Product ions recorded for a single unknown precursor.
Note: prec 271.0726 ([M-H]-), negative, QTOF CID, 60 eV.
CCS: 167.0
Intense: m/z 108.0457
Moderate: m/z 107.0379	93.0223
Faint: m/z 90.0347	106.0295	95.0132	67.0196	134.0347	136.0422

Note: [M-H]- assumed; M = 271.0726 + 1.0073 = 272.0799 Da.
35 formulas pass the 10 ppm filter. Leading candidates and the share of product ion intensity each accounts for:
C14H12N2O4 +0.6 ppm, 100%
C11H13FN2O5 -3.6 ppm, 100%
C9H13ClN6O2 +3.8 ppm, 100%
C8H13N6O3P +4.4 ppm, 100%
NOTE: C14H12N2O4 and C11H13FN2O5 tie on coverage -> reporting C14H12N2O4 (+0.6 ppm, RDBE 10)
Annotated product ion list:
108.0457 C6H6NO-, loss of C8H5NO3
107.0379 C6H5NO-, loss of C8H6NO3
93.0223 C5H3NO-, loss of C9H8NO3
90.0347 C6H4N-, loss of C8H7NO4
Observed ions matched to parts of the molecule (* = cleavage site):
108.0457 *c1c[nH]c(=O)cc1C
107.0379 *c1c[nH]c(=O)cc1C
93.0223 *c1c[nH]c(=O)cc1*
Record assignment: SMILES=Cc1cc(=O)[nH]cc1C(=O)Nc1ccc2c(c1)OCO2; formula=C14H12N2O4
